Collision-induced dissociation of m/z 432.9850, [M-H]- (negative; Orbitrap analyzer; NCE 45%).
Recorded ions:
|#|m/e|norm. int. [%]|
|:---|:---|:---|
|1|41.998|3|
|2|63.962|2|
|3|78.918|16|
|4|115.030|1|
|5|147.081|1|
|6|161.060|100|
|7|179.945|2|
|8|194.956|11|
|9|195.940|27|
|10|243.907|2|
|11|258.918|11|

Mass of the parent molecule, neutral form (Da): 433.9936. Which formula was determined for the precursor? C18H14BrN2O4S-. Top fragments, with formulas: 258.918 C7H4BrN2O2S-; 161.060 C10H9O2-; 78.918 Br-. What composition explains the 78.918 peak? Br-. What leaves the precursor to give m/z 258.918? C11H10O2. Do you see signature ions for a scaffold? 78.918 = bromide; 41.998 = cyanate. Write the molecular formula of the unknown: C18H15BrN2O4S. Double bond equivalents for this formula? 12. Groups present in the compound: amide, nitrile, sulfonamide, benzene ring, aryl bromide. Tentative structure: Cc1cc2c(cc1C)C(C(=O)NS(=O)(=O)c1cc(Br)cc(C#N)c1)CO2.
